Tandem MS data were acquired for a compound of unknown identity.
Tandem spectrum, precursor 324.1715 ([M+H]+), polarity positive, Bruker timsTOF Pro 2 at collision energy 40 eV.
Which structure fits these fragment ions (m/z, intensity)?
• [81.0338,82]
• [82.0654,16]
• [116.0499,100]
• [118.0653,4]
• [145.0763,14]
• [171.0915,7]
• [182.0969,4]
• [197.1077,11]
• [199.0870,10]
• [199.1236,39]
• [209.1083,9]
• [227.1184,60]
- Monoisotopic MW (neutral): 323.1634
- Which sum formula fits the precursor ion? C19H22N3O2+
- Which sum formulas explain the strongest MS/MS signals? 227.1184 C14H15N2O+; 116.0499 C8H6N+; 81.0338 C5H5O+
- m/z 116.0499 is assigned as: C8H6N+
- Assign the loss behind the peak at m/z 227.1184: C5H7NO
- Elemental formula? C19H21N3O2
- RDB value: 11
- What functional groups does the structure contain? amide; tertiary amine; nitrile; benzene ring; piperidine; furan
- Structure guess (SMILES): C1CN(Cc2ccccc2C#N)CCC1C(=O)NCc1ccco1
